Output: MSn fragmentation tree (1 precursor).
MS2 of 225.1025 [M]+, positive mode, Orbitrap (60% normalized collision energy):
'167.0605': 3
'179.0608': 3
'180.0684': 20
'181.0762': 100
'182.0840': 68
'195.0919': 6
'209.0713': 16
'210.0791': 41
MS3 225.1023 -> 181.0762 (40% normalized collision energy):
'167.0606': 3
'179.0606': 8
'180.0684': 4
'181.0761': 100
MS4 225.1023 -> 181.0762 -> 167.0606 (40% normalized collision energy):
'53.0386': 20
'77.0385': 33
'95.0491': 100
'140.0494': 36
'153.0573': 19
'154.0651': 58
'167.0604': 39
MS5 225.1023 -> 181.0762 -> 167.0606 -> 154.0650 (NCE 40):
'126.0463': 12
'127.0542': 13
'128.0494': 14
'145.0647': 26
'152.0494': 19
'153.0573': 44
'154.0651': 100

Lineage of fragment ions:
C14H13N2O+ -(C2H4O)-> C12H9N2+ -(CH2)-> C11H7N2+
1. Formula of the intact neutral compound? C14H13N2O+
2. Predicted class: Diazanaphthalenes / Benzodiazines
3. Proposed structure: c12ccccc1[n+](C)c1cccc(OC)c1n2
4. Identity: 1-methoxy-5-methylphenazin-5-ium
